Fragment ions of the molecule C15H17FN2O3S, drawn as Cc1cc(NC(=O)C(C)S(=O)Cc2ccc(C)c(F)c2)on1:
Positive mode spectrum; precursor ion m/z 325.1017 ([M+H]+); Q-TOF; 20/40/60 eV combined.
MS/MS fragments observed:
- large (>30%): 123.0614 [C8H8F+]
- medium (5-30%): 103.0551, 325.1021 [C15H18FN2O3S+], 98.0482 [C4H6N2O+], 77.0395, 221.1094
- small (<5%): 154.0745, 99.0556 [C4H7N2O+]
